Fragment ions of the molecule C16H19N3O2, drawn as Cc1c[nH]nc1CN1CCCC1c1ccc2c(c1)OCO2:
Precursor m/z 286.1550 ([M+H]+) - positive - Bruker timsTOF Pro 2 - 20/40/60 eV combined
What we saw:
[(91.054 225), (95.061 777), (115.055 429), (117.070 999), (127.055 75), (145.065 218), (175.076 537), (192.103 165), (286.156 927)]
Collision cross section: 166.2
